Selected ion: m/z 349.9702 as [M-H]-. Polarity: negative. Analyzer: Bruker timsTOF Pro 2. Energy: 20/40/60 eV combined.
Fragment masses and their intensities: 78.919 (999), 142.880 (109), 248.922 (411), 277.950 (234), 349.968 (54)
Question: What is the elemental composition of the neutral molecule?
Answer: C11H14BrNO5S
Question: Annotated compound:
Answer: 2-(N-methyl-2-bromo-4-methoxybenzenesulfonamido)propanoic acid
Question: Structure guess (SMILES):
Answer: COc1ccc(S(=O)(=O)N(C)C(C)C(=O)O)c(Br)c1
